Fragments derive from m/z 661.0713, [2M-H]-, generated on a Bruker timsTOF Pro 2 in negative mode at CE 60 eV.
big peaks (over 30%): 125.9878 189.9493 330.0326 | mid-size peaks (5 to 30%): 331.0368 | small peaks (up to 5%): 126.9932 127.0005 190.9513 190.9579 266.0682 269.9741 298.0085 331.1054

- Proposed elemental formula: C12H14ClN3O4S
- Sum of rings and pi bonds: 7
- Does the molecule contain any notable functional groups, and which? phenol, methoxy, sulfonamide, benzene ring, pyrazole, aryl chloride
- Predicted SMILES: COCCn1ccc(NS(=O)(=O)c2ccc(Cl)c(O)c2)n1
